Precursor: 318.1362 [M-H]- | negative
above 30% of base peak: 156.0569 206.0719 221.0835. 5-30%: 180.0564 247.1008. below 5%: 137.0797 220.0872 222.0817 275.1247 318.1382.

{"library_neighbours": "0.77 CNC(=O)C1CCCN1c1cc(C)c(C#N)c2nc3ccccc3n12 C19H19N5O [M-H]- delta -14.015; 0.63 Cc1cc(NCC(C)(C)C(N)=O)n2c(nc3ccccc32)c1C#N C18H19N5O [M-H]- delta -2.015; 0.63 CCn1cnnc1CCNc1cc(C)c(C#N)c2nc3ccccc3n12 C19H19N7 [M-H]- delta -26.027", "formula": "C18H17N5O", "fragments": "247.1008 C15H11N4-; 221.0835 C13H9N4-; 220.0872 C14H10N3-; 206.0719 C13H8N3-", "smiles": "Cc1cc(N2CCCC2C(N)=O)n2c(nc3ccccc32)c1C#N", "instrument": "Bruker timsTOF Pro 2", "collision_energy": "40 eV", "ccs": "181.3"}
